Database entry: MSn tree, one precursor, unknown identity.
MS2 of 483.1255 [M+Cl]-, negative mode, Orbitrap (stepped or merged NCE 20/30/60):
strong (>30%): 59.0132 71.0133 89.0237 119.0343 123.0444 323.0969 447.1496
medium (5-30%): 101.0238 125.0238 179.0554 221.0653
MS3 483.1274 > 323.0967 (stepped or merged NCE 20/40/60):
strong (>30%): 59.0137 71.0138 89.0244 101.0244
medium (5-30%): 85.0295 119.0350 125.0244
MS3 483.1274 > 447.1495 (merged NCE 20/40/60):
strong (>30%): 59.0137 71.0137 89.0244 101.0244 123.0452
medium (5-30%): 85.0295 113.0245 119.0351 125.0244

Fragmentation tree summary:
C19H28ClO12- -(C7H9ClO2)-> C12H19O10-
C19H28ClO12- -(ClH)-> C19H27O12-
Formula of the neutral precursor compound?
C19H28O12
Best-matching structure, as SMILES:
Cc1cc(O)cc(OC2OC(COC3OC(CO)C(O)C(O)C3O)C(O)C(O)C2O)c1
Proper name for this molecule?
Orcinol gentiobioside
Most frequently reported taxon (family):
Hypoxidaceae
